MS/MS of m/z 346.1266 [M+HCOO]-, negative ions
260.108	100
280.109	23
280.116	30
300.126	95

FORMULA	C15H18F3NO2
FRAGMENTS	260.108 C15H15FNO2-
SMILES	Cc1ccccc1C1CC(NC(=O)COCC(F)(F)F)C1
INSTRUMENT	Bruker timsTOF Pro 2
COLLISION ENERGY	20 eV
CCS	191.2
